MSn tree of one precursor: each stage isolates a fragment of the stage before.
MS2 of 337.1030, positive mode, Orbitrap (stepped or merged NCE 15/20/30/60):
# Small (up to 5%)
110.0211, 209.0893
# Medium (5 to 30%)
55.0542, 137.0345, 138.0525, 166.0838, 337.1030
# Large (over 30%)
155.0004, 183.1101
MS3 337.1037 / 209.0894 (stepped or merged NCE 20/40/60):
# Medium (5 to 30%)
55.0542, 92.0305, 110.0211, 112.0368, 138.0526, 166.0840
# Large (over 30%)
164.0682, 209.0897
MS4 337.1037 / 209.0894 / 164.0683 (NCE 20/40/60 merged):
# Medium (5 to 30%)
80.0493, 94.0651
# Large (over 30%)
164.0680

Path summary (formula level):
C13H17ClF3N4O+, minus C5H5ClN2 gives C8H12F3N2O+, minus CH3NO gives C7H9F3N+
Q: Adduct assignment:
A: [M+H]+
Q: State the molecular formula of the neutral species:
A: C13H16ClF3N4O
Q: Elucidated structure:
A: O=C(NCC1CCN(CC(F)(F)F)C1)Nc1cncc(Cl)c1
